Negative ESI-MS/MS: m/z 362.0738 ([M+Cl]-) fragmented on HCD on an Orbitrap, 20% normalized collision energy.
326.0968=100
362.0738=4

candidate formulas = C17H17N3O2S (+0.8 ppm), C25H13N (-1.2 ppm), C11H20Cl2FN5O (+4.6 ppm); 28 CHNOPSFCl formulas within 5 ppm
formula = C17H17N3O2S
precursor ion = C17H17ClN3O2S-
smiles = O=C(NCCCNC(=O)c1cccs1)c1cc2ccccc2[nH]1
name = N-{3-[(thiophen-2-ylcarbonyl)amino]propyl}-1H-indole-2-carboxamide
